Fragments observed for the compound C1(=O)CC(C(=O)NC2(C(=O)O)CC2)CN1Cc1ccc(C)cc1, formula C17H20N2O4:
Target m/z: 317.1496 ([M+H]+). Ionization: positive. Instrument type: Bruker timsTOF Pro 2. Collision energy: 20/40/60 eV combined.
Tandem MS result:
BIG PEAKS (> 30 %): m/z 105.070 [C8H9+]
MID-SIZE PEAKS (5–30 %): m/z 77.039 [C6H5+] 79.055 [C6H7+] 103.055 [C8H7+]
SMALL PEAKS (≤ 5 %): m/z 150.055 [C8H8NO2+] 225.088 [C10H13N2O4+] 317.151 [C17H21N2O4+]
CCS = 173.0
